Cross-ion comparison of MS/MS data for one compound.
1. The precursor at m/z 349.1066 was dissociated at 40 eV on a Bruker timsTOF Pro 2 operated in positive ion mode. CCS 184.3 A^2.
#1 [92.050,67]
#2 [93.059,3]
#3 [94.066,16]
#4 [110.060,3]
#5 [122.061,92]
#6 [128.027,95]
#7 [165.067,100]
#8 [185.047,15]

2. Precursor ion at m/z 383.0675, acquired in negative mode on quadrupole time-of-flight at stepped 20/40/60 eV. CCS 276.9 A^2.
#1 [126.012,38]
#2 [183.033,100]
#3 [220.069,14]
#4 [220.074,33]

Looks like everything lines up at 348.0993 from 349.1066 as [M+H]+; 348.0981 from 383.0675 as [M+Cl]- neutral.
Formula: C16H17ClN4O3
Fragments: from the [M+Cl]- precursor, 220.074 C10H10N3O3-, 183.033 C8H8ClN2O-, 126.012 C6H5ClN-
Smiles: COc1ncccc1CNC(=O)NCC(=O)Nc1ccc(Cl)cc1
